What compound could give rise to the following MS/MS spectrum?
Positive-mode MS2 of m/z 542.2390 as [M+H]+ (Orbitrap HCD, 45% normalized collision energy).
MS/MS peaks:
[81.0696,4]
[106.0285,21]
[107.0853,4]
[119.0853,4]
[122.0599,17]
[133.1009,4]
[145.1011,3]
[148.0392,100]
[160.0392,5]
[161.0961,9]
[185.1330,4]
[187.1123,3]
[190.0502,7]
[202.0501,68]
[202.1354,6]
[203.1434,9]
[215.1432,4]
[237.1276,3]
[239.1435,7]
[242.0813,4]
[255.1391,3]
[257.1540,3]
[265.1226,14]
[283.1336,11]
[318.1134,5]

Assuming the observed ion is [M+H]+, M is 542.2390 - 1.0073 = 541.2317 Da.
At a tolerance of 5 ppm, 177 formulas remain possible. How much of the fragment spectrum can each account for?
C25H32ClN9O3 +0.1 ppm, 100%
C22H35N7O7S -0.3 ppm, 100%
C29H35NO9 +1.0 ppm, 100%
Candidate C29H35NO9 preferred (+1.0 ppm, RDBE 13); candidates such as C25H32ClN9O3 achieve the same coverage only with more heteroatom kinds.
The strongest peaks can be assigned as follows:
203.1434 C14H19O+, loss of C15H17NO8
202.1354 C14H18O+, loss of C15H18NO8
202.0501 C11H8NO3+, loss of C18H28O6
190.0502 C10H8NO3+, loss of C19H28O6
161.0961 C11H13O+, loss of C18H23NO8
Identify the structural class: Steroids and steroid derivatives / Steroid lactones
Reported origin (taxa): Neosartorya pseudofischeri, Aspergillus fumigatus, Aspergillus fischeri
Hit: 7-deacetylpyripyropene A, C29H35NO9, CC(=O)OCC1(C)C(OC(C)=O)CCC2(C)C1CC(O)C1(C)Oc3cc(-c4cccnc4)oc(=O)c3C(O)C21
Stereochemical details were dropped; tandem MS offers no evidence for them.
